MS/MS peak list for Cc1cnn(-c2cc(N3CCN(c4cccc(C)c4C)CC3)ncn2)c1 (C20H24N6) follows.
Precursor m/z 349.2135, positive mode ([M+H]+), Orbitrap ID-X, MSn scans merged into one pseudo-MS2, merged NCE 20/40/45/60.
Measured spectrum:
strong (>30%): 202.1087 228.1244 349.2131
medium (5-30%): 44.0495 93.0446 121.0633 148.1119
weak (<5%): 83.0603 105.0446 117.0572 119.0603 132.0555 132.0806 133.0885 147.0789 175.0978
